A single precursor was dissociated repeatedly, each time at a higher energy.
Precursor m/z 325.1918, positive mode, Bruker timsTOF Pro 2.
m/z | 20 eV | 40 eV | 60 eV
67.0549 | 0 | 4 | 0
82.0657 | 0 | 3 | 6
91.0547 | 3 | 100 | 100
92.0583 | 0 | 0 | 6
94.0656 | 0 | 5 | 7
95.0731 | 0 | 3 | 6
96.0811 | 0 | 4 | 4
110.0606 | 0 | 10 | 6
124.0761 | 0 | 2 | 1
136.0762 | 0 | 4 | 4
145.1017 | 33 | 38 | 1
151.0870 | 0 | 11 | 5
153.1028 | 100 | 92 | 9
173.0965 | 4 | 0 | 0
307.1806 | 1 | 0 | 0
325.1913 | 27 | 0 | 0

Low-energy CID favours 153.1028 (C8H13N2O+), whereas high-energy CID favours 91.0547 (C7H7+).
adduct: [M+H]+
formula: C20H24N2O2
smiles: O=C(C1CCCC1c1ccccc1)N1CCC(c2ncco2)CC1
